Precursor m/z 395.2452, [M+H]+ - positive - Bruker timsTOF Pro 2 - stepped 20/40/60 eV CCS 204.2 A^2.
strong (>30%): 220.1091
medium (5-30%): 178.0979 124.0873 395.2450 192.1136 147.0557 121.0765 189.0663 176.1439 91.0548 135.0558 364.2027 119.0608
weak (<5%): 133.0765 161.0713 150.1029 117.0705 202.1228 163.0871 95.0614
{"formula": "C23H30N4O2", "smiles": "C1(C(=O)N2CCC(Cc3ccccc3)CC2)CCC(=O)N(C)C1c1cnn(C)c1"}
